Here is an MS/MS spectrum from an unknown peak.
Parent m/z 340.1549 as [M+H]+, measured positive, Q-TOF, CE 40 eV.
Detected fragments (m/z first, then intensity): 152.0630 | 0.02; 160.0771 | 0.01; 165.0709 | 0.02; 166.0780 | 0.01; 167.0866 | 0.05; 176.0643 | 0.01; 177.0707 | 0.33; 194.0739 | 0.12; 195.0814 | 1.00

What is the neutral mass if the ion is [M+H]+? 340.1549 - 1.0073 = 339.1476 Da.
Tolerance 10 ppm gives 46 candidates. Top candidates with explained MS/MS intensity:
C20H21NO4 +1.7 ppm, 98%
C11H26N5O3PS -5.2 ppm, 92%
C18H18FN5O -5.6 ppm, 98%
C13H18FN7O3 +6.2 ppm, 97%
Rather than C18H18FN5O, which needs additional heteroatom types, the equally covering C20H21NO4 is selected (+1.7 ppm, RDBE 11).
Assigned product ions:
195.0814 C14H11O+, loss of C6H11NO3
194.0739 C14H10O+, loss of C6H12NO3
177.0707 C14H9+, loss of C6H13NO4
167.0866 C13H11+, loss of C7H11NO4
Likely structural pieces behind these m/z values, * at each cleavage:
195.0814 *C(=O)c1ccccc1Cc1ccccc1
194.0739 *C(=O)c1ccccc1Cc1ccccc1
167.0866 *c1ccccc1Cc1ccccc1
The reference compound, O=C(O)CC1CN(C(=O)c2ccccc2Cc2ccccc2)CCO1, has the formula C20H21NO4.
